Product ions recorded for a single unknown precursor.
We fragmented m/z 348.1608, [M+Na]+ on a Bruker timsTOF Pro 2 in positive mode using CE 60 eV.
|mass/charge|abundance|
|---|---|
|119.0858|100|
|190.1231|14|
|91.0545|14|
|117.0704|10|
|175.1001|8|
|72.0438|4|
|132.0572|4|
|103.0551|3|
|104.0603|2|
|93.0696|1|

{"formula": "C17H27NO3S", "name": "N-tert-butyl-N-(2-methanesulfonylethyl)-2-(4-methylphenyl)propanamide", "smiles": "Cc1ccc(C(C)C(=O)N(CCS(C)(=O)=O)C(C)(C)C)cc1"}
